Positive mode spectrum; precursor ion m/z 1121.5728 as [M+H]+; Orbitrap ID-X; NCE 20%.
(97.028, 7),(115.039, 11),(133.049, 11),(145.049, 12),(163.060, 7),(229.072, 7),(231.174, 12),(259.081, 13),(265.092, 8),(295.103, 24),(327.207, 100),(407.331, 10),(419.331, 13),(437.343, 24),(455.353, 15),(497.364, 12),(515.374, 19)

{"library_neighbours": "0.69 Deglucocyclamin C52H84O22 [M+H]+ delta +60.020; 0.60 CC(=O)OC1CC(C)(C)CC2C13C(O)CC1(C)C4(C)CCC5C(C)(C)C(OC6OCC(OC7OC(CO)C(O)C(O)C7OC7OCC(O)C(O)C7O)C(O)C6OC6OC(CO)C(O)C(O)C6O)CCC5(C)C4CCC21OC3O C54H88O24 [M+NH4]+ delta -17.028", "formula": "C54H88O24", "fragments": "515.374 C32H51O5+, 497.364 C32H49O4+, 455.353 C30H47O3+, 295.103 C11H19O9+, 259.081 C11H15O7+", "np_class": "Terpenoids / Triterpenoids", "smiles": "CC(=O)OC1CC(C)(C)CC2C13COC21CCC2C4(C)CCC(OC5OCC(OC6OC(CO)C(O)C(O)C6OC6OCC(O)C(O)C6O)C(O)C5OC5OC(CO)C(O)C(O)C5O)C(C)(CO)C4CCC2(C)C1(C)CC3O", "reported_from": "Anagallis arvensis"}
